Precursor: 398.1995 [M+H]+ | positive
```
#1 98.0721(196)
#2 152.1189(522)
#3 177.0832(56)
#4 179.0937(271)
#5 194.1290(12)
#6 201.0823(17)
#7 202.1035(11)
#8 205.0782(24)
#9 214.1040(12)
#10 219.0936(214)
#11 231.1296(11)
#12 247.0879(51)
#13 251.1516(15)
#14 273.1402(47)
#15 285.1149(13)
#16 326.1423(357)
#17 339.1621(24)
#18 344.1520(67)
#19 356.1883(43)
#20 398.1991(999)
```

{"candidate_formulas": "C22H28N3O2P (+0.8 ppm), C21H24FN5O2 (+2.1 ppm), C17H29F2NO7 (+2.6 ppm), C21H32FNOS2 (+3.2 ppm), C16H25ClFN9 (+4.2 ppm); 69 CHNOPSFCl formulas within 10 ppm", "formula": "C21H24FN5O2", "neutral_losses": "C2H2O (ketene) to 356.1883", "smiles": "CC(=O)NC(Cc1c[nH]c2cc(F)ccc12)C(=O)Nc1c(C)cnn1CC1CC1", "instrument": "Bruker timsTOF Pro 2", "collision_energy": "20 eV", "ccs": "192.6"}
